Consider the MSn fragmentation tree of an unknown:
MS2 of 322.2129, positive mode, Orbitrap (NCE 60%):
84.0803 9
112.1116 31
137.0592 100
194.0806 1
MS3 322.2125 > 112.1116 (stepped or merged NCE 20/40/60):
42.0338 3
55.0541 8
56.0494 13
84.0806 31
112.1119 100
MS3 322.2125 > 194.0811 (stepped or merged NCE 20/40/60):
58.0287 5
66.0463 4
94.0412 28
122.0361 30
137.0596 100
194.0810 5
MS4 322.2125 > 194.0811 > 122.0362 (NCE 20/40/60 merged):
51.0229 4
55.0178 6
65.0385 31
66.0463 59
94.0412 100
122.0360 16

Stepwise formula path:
C17H28N3O3+ -(C10H14N2O3)-> C7H14N+
C17H28N3O3+ -(C7H16N2)-> C10H12NO3+ -(C3H6NO)-> C7H6O2+
{"adduct": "[M+H]+", "formula": "C17H27N3O3", "smiles": "O(C)c1cc(CNCC2CCCN2CC)ccc1OCC(N)=O", "name": "2-[4-({[(1-ethyl-2-pyrrolidinyl)methyl]amino}methyl)-2-methoxyphenoxy]acetamide"}
